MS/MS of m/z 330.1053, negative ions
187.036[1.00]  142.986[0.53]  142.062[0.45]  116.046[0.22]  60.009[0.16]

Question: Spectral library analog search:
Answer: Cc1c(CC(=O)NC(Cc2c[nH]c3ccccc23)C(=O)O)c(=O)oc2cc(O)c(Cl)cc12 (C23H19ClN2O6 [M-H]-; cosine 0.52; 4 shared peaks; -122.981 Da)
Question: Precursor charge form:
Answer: [M-H]-
Question: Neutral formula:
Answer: C12H21N5O2S2
Question: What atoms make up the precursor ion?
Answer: C12H20N5O2S2-
Question: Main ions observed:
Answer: 187.036 C7H11N2S2-, 142.986 C5H5NS2-, 142.062 C5H8N3O2-, 116.046 C3H6N3O2-
Question: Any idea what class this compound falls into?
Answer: Azoles / Thiazoles
Question: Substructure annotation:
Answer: tertiary amine; nitro; thioether; thiazole
Question: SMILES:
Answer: N(C)C(=C[N+](=O)[O-])NCCSCc1csc(CN(C)C)n1
Question: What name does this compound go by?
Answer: Axid Ar
Question: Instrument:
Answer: Orbitrap ID-X
Question: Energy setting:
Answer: NCE 30%
